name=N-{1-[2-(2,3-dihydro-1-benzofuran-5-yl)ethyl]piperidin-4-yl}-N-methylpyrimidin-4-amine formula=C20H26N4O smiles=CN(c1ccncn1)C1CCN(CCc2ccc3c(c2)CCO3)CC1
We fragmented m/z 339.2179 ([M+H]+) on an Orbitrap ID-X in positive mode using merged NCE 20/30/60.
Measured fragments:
strong (>30%): 147.0805 [C10H11O+] 230.1538 [C15H20NO+] 339.2177 [C20H27N4O+]
medium (5-30%): 91.0543 [C7H7+] 119.0857 [C9H11+]
weak (<5%): 107.0492 [C7H7O+] 188.1069 [C12H14NO+]
